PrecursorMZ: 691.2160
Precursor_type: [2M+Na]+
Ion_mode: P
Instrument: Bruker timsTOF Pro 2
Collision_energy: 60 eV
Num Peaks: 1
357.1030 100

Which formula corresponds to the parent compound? C17H16F2N2O3
